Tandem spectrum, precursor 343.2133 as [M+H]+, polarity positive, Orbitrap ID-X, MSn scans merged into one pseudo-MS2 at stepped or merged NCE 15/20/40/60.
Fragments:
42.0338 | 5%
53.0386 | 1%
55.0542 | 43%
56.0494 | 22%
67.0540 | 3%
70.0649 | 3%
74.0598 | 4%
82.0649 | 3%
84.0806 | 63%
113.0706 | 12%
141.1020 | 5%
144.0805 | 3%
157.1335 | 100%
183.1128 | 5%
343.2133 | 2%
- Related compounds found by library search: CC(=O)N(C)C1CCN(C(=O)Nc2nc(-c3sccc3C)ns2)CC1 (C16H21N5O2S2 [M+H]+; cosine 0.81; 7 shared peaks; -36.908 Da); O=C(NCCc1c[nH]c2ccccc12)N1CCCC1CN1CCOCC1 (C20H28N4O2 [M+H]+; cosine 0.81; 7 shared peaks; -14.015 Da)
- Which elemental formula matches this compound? C19H26N4O2
- For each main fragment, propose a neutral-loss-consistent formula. 183.1128 C9H15N2O2+, 157.1335 C8H17N2O+, 141.1020 C7H13N2O+, 113.0706 C5H9N2O+, 84.0806 C5H10N+, 56.0494 C3H6N+, 55.0542 C4H7+, 42.0338 C2H4N+
- Detected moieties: amide; urea; benzene ring; indole; piperidine
- Propose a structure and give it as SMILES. CC(=O)N(C)C1CCN(C(=O)NCCc2cccc3[nH]ccc23)CC1
